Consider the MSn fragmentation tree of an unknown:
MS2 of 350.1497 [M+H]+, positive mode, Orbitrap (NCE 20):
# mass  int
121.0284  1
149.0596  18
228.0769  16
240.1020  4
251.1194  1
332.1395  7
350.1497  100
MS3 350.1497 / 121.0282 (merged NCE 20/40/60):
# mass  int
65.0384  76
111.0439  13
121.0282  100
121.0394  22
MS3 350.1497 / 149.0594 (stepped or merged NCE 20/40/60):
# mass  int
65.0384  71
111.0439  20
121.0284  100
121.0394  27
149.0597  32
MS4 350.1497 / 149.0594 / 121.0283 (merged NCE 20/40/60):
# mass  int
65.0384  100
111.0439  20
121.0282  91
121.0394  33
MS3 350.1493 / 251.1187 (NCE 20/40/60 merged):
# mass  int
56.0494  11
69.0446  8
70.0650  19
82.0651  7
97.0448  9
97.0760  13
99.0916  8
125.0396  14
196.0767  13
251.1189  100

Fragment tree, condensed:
C20H20N3O3+, minus C13H15N3O gives C7H5O2+
C20H20N3O3+, minus C11H11N3O gives C9H9O2+, minus C2H4 gives C7H5O2+
1. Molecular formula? C20H19N3O3
2. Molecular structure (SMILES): O=C(Nc1ccc(Oc2ccc(C)nn2)cc1)c1ccc(OCC)cc1
